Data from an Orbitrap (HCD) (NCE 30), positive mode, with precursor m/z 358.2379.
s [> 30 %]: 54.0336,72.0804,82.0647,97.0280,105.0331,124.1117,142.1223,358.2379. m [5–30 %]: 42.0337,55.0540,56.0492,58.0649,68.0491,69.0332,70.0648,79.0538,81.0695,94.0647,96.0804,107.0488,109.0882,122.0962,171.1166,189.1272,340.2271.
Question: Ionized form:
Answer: [M+H]+
Question: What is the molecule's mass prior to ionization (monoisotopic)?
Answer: 357.2304
Question: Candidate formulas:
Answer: C22H31NO3 (+0.6 ppm), C20H33F2NS (+1.2 ppm), C19H32FNO4 (-2.6 ppm), C17H31F4NO2 (+4.3 ppm); 13 CHNOPSFCl formulas within 5 ppm
Question: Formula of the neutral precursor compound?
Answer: C22H31NO3
Question: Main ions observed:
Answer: 142.1223 C8H16NO+; 124.1117 C8H14N+; 97.0280 C5H5O2+; 72.0804 C4H10N+; 54.0336 C3H4N+
Question: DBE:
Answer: 8
Question: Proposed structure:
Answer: C(C)N(CC)CC#CCOC(=O)C(O)(c1ccccc1)C1CCCCC1
Question: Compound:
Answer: oxybutynin
